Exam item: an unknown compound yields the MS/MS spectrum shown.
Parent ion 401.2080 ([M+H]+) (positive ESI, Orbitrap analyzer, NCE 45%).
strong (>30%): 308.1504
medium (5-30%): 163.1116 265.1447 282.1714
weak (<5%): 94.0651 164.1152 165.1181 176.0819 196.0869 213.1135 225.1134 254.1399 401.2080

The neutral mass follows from [M+H]+ as 401.2080 - 1.0073 = 400.2007 Da.
With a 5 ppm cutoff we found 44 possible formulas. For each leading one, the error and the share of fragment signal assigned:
C19H29FN2O6 -0.6 ppm, 96%
C23H24N6O -1.1 ppm, 98%
C20H33FN2OS2 -2.8 ppm, 96%
C20H25FN6O2 -3.9 ppm, 98%
C11H27F2N10O2P -4.2 ppm, 97%
Tie-break: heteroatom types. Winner C23H24N6O (-1.1 ppm, RDBE 15); runner-up C20H25FN6O2 needs more element kinds.
Fragment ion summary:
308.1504 C17H18N5O+, loss of C6H7N
282.1714 C16H20N5+, loss of C7H5NO
265.1447 C16H17N4+, loss of C7H8N2O
Annotation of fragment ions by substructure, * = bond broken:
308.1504 *C(=O)N1CCC(Nc2nc(-c3cccnc3)nc3c2CCC3)C1
282.1714 *N1CCC(Nc2nc(-c3cccnc3)nc3c2CCC3)C1
265.1447 *CCC(C*)Nc1nc(-c2cccnc2)nc2c1CCC2
It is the C23H24N6O compound drawn as O=C(Nc1ccccc1)N1CCC(Nc2nc(-c3cccnc3)nc3c2CCC3)C1.
